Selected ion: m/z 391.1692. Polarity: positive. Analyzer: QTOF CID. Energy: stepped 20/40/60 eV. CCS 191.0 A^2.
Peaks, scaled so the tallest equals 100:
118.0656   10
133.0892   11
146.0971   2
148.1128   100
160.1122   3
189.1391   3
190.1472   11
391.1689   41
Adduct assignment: [M+H]+. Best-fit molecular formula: C20H26N2O4S. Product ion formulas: 190.1472 C12H18N2+, 160.1122 C11H14N+, 148.1128 C10H14N+, 133.0892 C9H11N+, 118.0656 C8H8N+. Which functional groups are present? methoxy, aniline nitrogen, sulfonamide, benzene ring, piperazine. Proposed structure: CCc1ccccc1N1CCN(S(=O)(=O)c2cc(OC)ccc2OC)CC1.
